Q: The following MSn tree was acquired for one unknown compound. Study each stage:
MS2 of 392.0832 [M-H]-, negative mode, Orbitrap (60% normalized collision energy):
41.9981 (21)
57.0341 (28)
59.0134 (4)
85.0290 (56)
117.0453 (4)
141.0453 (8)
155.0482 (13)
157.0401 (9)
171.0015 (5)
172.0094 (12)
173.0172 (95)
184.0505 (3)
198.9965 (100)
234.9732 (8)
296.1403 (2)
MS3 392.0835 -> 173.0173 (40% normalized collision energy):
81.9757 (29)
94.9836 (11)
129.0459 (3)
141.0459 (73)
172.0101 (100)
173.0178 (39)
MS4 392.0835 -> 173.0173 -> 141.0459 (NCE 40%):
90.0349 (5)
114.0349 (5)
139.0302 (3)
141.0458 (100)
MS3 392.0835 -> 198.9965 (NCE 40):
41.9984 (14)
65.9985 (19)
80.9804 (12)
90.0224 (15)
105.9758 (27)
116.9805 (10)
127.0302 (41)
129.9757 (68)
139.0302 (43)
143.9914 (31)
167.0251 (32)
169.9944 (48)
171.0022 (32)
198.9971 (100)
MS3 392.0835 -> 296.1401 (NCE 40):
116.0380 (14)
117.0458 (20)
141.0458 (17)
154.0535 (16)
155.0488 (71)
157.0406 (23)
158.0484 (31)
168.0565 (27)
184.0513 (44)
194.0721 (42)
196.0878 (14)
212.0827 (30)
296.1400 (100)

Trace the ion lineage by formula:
C18H19ClN3O3S- -(C9H14ClNO3)-> C9H5N2S- -(S)-> C9H5N2-
C18H19ClN3O3S- -(C8H16ClNO2)-> C10H3N2OS-
{"formula": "C18H20ClN3O3S", "smiles": "CC1CN(C(=O)Nc2cccnc2-c2ccc(Cl)s2)CC2(CCOC2)O1"}
